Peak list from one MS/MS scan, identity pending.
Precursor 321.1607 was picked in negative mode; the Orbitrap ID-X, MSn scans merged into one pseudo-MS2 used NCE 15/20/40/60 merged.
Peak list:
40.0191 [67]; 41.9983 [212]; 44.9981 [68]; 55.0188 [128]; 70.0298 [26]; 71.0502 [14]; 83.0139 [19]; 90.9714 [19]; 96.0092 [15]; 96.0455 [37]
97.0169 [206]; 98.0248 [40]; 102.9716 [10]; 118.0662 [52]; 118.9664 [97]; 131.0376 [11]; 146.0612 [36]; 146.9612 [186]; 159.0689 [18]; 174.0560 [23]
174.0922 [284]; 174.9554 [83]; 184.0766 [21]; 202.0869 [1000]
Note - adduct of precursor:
[M-H]-
Which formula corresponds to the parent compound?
C20H22N2O2
Identify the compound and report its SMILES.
Cc1ccc(N2CC(C(=O)NC(C)c3ccccc3)CC2=O)cc1
Which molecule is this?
1-(4-methylphenyl)-5-oxo-N-(1-phenylethyl)pyrrolidine-3-carboxamide
